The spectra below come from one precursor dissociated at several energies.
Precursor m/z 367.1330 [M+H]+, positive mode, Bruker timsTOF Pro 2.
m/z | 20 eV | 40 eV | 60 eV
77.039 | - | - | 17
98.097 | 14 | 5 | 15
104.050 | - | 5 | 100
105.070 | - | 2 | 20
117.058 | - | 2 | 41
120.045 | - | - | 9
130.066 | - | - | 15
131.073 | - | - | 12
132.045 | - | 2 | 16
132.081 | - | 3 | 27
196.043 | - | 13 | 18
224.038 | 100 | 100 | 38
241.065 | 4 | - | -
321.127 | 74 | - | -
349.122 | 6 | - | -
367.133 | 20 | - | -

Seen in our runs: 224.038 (C10H10NO3S+) tops the low-energy scan, 104.050 (C7H6N+) tops the high-energy scan.
FRAGMENTS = 321.127 C16H21N2O3S+; 224.038 C10H10NO3S+; 196.043 C9H10NO2S+; 132.081 C9H10N+; 132.045 C8H6NO+; 131.073 C9H9N+; 130.066 C9H8N+; 117.058 C8H7N+
FORMULA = C17H22N2O5S
SMILES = O=C(NC1(C(=O)O)CCCCC1)c1cccc(N2CCCS2(=O)=O)c1
